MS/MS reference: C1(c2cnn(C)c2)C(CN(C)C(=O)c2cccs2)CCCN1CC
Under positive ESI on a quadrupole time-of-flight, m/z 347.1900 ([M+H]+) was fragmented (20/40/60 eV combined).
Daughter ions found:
206.1657:100[C12H20N3+] 110.9905:84[C5H3OS+] 347.1911:75[C18H27N4OS+] 135.0924:39[C8H11N2+] 95.0611:36[C5H7N2+] 274.1383:12[C15H20N3S+] 329.1806:10[C18H25N4S+] 124.1126:9[C8H14N+]
Ion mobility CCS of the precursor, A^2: 181.5
